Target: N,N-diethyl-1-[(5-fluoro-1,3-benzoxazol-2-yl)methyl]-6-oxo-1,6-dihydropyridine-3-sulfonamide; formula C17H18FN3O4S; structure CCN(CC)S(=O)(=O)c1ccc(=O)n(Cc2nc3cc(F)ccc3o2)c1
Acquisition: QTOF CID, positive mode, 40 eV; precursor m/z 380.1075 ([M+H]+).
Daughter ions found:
{"mz": [95.030, 122.041, 150.036, 215.062, 243.057], "intensity": [29, 79, 999, 51, 29]}
Collision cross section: 190.3
